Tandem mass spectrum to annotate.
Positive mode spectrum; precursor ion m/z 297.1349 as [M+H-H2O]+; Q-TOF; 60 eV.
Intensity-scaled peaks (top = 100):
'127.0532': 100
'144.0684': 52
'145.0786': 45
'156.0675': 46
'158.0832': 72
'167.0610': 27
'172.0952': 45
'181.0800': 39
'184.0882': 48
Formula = C16H18N4O3
Smiles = Cc1cc(NC(=O)C(C)Nc2ccc3c(c2)NC(=O)CC3)no1
